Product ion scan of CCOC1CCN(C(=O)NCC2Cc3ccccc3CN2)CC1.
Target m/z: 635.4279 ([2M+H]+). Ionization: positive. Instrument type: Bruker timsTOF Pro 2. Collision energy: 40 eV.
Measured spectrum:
+++ (above 30% of base peak): 318.2193 [C18H28N3O2+], 130.1225 [C7H16NO+]. ++ (5-30%): 189.1033 [C11H13N2O+]. + (below 5%): 190.0982 [C10H12N3O+], 146.0965 [C10H12N+], 117.0712 [C9H9+].
